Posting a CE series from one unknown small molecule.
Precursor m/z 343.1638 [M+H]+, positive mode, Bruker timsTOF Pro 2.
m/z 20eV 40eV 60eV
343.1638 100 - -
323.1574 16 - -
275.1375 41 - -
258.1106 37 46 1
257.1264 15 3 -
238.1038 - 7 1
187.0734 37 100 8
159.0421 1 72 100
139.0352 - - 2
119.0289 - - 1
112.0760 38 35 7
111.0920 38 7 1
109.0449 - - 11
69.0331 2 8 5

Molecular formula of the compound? C17H21F3N2O2
What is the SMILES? CC(C)(C(=O)NCCNC(=O)C1CC1)c1cccc(C(F)(F)F)c1
